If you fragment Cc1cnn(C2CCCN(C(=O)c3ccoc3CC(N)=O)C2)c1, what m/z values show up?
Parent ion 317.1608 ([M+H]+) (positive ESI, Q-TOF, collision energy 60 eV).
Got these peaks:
> 124.0396 1000 "C6H6NO2+"
> 84.0812 678 "C5H10N+"
> 95.0132 564 "C5H3O2+"
> 135.0080 483 "C7H3O3+"
> 96.0447 415 "C5H6NO+"
> 121.0289 146 "C7H5O2+"
> 109.0287 124 "C6H5O2+"
> 69.0340 90 "C4H5O+"
> 107.0132 77 "C6H3O2+"
> 161.0718 56 "C9H9N2O+"
> 68.0500 52 "C4H6N+"
> 81.0340 48 "C5H5O+"
CCS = 167.3
